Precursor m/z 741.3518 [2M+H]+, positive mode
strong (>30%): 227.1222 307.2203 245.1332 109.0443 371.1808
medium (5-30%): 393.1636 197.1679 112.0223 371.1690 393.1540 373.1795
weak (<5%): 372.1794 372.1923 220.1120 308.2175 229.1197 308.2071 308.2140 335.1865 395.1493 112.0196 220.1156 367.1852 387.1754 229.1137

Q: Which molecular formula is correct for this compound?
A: C18H27FN2O3S
Q: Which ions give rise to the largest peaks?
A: 109.0443 C7H6F+
Q: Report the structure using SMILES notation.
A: CC(C)C(C)NC(=O)C1CCN(S(=O)(=O)Cc2ccc(F)cc2)CC1
Q: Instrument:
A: Bruker timsTOF Pro 2
Q: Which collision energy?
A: 40 eV
Q: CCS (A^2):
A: 274.6
